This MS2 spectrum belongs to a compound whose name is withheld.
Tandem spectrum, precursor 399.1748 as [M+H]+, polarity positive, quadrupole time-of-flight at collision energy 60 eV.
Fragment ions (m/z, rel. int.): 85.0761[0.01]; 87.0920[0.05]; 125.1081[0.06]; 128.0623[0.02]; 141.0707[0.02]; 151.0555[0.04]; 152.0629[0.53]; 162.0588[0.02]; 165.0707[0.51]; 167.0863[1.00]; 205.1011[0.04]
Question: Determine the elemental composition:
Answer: C22H26N2O3S
Question: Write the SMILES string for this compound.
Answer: O=C(C(c1ccccc1)c1ccccc1)N1CCN(C2CCS(=O)(=O)C2)CC1
